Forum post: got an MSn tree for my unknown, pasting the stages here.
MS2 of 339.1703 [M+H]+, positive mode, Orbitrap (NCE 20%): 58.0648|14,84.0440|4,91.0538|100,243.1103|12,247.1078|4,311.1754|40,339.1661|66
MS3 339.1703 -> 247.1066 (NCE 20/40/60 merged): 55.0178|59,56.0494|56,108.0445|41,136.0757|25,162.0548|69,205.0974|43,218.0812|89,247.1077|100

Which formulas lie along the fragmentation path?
C20H23N2O3+ -(C7H8)-> C13H15N2O3+
- Elemental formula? C20H22N2O3
- Suggested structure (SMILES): CCOc1ccc(N2C(=O)CC(N(C)Cc3ccccc3)C2=O)cc1
